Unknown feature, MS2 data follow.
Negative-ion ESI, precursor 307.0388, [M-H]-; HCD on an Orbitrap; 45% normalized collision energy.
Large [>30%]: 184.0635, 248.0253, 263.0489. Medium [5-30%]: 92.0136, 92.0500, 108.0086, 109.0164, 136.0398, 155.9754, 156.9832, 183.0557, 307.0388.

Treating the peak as [M-H]- leaves a neutral of 307.0388 + 1.0073 = 308.0461 Da.
Even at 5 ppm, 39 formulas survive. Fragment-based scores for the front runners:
C8H13ClN6O3S +0.8 ppm, 84%
C11H14F2N2O2S2 -1.3 ppm, 67%
C13H12N2O5S -2.0 ppm, 100%
C12H10FN4O3P -4.5 ppm, 91%
Discriminating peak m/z 155.9754: C13H12N2O5S explains as C5H2NO3S-; C12H10FN4O3P has no candidate.
Going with C13H12N2O5S here - most fragments fit it, -2.0 ppm off, RDBE 9.
Reading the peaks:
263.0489 C12H11N2O3S-, loss of carbon dioxide (CO2)
248.0253 C11H8N2O3S-, loss of C2H3O2
156.9832 C5H3NO3S-, loss of C8H8NO2
155.9754 C5H2NO3S-, loss of C8H9NO2
136.0398 C7H6NO2-, loss of C6H5NO3S
92.0500 C6H6N-, loss of C7H5NO5S
92.0136 C5H2NO-, loss of C8H9NO4S
Parts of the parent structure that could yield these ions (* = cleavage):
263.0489 *c1ccc(NS(=O)(=O)c2ccc(OC)nc2)cc1
248.0253 *Oc1ccc(S(=O)(=O)Nc2ccc(*)cc2)cn1
156.9832 *Oc1ccc(S(*)(=O)=O)cn1
155.9754 *Oc1ccc(S(*)(=O)=O)cn1
Conclusion: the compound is COc1ccc(S(=O)(=O)Nc2ccc(C(=O)O)cc2)cn1, formula C13H12N2O5S.
